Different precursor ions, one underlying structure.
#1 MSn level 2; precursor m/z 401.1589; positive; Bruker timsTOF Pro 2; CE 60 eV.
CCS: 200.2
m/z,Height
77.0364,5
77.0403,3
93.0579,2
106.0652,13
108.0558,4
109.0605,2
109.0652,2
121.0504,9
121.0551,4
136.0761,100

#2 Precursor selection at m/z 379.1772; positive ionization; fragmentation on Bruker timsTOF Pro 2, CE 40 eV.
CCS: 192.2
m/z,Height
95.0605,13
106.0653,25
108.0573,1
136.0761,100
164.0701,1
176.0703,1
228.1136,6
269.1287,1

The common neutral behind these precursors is 378.1697 from 401.1589 as [M+Na]+; 378.1699 from 379.1772 as [M+H]+.
{"formula": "C21H22N4O3", "fragments": "from the [M+H]+ precursor, 228.1136 C13H14N3O+; 136.0761 C8H10NO+; 106.0653 C7H8N+; 95.0605 C5H7N2+", "smiles": "COc1cccc(NC(=O)CN(Cc2nc(C3CC3)no2)c2ccccc2)c1"}
